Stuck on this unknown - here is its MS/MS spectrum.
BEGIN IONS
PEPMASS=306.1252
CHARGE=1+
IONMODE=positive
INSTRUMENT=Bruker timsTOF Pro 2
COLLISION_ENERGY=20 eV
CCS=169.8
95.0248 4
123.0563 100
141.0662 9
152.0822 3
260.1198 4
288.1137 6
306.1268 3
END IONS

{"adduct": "[M+H]+", "precursor_ion": "C15H17FN3O3+", "neutral_losses": "H2O (water) to 288.1137, CH2O2 (formic acid (or H2O + CO)) to 260.1198", "formula": "C15H16FN3O3", "smiles": "CCn1cc(C(=O)NCC(C(=O)O)c2ccc(F)cc2)cn1"}
